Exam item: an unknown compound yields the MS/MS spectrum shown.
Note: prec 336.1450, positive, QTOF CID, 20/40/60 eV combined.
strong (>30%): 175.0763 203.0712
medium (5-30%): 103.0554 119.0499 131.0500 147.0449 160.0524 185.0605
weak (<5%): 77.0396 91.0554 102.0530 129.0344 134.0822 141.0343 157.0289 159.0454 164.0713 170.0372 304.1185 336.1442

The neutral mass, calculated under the [M+H]+ assumption, is 336.1450 - 1.0073 = 335.1377 Da.
Candidates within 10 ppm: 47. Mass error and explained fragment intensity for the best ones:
C18H17N5O2 -1.5 ppm, 96%
C17H21NO6 +2.5 ppm, 99%
C15H18FN5O3 -4.9 ppm, 98%
C16H22N3O3P -6.4 ppm, 98%
best_formula=C17H21NO6 ppm_error=+2.5 rdbe=8
Sub-formulas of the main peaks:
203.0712 C12H11O3+, loss of C5H11NO3
185.0605 C12H9O2+, loss of C5H13NO4
175.0763 C11H11O2+, loss of C6H11NO4
147.0449 C9H7O2+, loss of C8H15NO4
131.0500 C9H7O+, loss of C8H15NO5
119.0499 C8H7O+, loss of C9H15NO5
103.0554 C8H7+, loss of C9H15NO6
Cleaved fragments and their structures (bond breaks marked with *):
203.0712 *C(=O)C1CC1c1ccc2c(c1)OCCO2
175.0763 *C1CC1c1ccc2c(c1)OCCO2
147.0449 *C(*)c1ccc2c(c1)OCCO2
Result: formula C17H21NO6, SMILES COCCN(CC(=O)O)C(=O)C1CC1c1ccc2c(c1)OCCO2
